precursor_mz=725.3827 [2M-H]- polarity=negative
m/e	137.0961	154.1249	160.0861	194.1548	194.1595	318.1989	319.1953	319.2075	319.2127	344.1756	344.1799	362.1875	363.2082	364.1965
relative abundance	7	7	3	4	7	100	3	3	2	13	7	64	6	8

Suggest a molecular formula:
C19H26FN3O3
Key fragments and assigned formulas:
318.1989 C18H25FN3O-; 194.1548 C12H20NO-; 154.1249 C9H16NO-
Determine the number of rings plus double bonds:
8
Identify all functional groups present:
carboxylic acid; amide; pyridine; pyrrolidine; aryl fluoride
Please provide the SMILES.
C1CCCC(CC(=O)O)(CC(=O)NC2CCN(c3ncccc3F)C2)C1
Instrument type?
Bruker timsTOF Pro 2
CE:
60 eV
Collision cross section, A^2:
260.8
